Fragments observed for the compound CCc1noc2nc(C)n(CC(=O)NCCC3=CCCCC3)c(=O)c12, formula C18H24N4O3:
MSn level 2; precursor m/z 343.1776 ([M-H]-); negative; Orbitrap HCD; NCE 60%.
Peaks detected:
large (> 30 %): 178.062 [C8H8N3O2-], 41.998 [CNO-], 65.998, 97.041, 135.020 [C6H3N2O2-] | medium (5–30 %): 107.061, 121.028 [C5H3N3O-], 163.039 [C7H5N3O2-], 192.078 [C9H10N3O2-], 149.023 [C6H3N3O2-], 120.033, 151.039 [C6H5N3O2-], 66.035 [C4H4N-], 150.067 [C7H8N3O-], 123.056, 93.046, 165.067, 151.052, 91.030, 121.077
